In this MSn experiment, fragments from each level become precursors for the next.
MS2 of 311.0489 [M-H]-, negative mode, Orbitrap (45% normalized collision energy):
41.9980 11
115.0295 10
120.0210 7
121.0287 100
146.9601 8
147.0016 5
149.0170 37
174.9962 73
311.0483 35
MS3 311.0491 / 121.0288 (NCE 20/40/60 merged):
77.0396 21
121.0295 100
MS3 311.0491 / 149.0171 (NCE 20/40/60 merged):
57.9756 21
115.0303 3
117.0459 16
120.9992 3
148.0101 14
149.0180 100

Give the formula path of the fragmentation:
C16H11N2O3S-, minus C9H6N2OS gives C7H5O2-
C16H11N2O3S-, minus C9H6O3 gives C7H5N2S-
Formula	C16H12N2O3S
Smiles	COC(=O)c1ccc(C(=O)Nc2ccc3scnc3c2)cc1
